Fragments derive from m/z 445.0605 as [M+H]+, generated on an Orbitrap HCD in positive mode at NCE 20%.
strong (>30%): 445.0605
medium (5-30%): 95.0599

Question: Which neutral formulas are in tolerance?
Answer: C17H15F3N4O3S2 (-1.2 ppm), C13H15ClF6N2O6 (+2.1 ppm), C15H9FN10O4S (+4.3 ppm); 200 CHNOPSFCl formulas within 5 ppm
Question: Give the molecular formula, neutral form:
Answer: C17H15F3N4O3S2
Question: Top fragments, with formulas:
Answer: 95.0599 C5H7N2+
Question: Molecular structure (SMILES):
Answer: O=S(=O)(c1ccc(-c2cc(C(F)(F)F)on2)s1)N1CCN(c2ccccn2)CC1
Question: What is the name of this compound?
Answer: 1-(PYRIDIN-2-YL)-4-({5-[5-(TRIFLUOROMETHYL)-1,2-OXAZOL-3-YL]THIOPHEN-2-YL}SULFONYL)PIPERAZINE
